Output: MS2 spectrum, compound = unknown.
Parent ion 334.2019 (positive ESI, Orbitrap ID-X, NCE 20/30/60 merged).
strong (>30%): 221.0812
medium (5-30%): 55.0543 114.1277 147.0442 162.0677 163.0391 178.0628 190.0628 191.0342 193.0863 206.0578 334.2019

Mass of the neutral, [M+H]+ basis: 334.2019 - 1.0073 = 333.1946 Da
Considering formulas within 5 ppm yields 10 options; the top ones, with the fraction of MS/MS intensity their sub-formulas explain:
C19H27NO4 +1.8 ppm, 100%
C17H29F2NOS +2.5 ppm, 92%
C9H25F2N7O4 +3.0 ppm, 59%
The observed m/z 162.0677 matches C10H10O2+, which is contained in C19H27NO4 and absent from C17H29F2NOS.
With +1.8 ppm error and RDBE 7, C19H27NO4 fits the fragments better than the alternatives.
Breaking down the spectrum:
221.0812 C12H13O4+, loss of C7H15N
193.0863 C11H13O3+, loss of C8H15NO
190.0628 C11H10O3+, loss of C8H18NO
178.0628 C10H10O3+, loss of C9H18NO
163.0391 C9H7O3+, loss of C10H21NO; caffeoyl acylium
162.0677 C10H10O2+, loss of C9H18NO2
114.1277 C7H16N+, loss of C12H12O4
Substructures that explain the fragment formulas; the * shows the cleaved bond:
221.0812 *C(=O)C=Cc1cc(OC)c(OC)c(OC)c1
193.0863 *C=Cc1cc(OC)c(OC)c(OC)c1
114.1277 *N1CCCCCCC1
Chemical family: Cinnamic acids and derivatives
Pretty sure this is Cinoctramide, C19H27NO4, SMILES COc1cc(C=CC(=O)N2CCCCCCC2)cc(OC)c1OC.
